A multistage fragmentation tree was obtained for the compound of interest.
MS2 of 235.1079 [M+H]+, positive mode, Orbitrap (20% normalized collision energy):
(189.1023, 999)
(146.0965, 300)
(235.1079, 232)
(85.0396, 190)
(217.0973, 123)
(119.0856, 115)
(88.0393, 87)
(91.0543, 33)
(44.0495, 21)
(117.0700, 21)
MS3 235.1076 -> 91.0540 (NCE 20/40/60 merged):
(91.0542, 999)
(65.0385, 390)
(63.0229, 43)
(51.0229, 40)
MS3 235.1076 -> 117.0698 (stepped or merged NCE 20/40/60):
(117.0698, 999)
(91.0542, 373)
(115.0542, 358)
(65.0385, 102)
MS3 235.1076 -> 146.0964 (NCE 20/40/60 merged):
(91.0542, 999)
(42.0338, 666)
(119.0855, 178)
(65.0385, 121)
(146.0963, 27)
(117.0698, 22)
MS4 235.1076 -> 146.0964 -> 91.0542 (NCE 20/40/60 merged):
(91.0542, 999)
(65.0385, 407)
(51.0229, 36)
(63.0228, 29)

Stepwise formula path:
C12H15N2O3+ -(C5H8N2O3)-> C7H7+
C12H15N2O3+ -(C3H6N2O3)-> C9H9+
C12H15N2O3+ -(C2H3NO3)-> C10H12N+ -(C3H5N)-> C7H7+
FORMULA: C12H14N2O3
SMILES: O=C(O)CN1CCC(c2ccccc2)NC1=O
NAME: 2-(2-oxo-4-phenyl-1,3-diazinan-1-yl)acetic acid
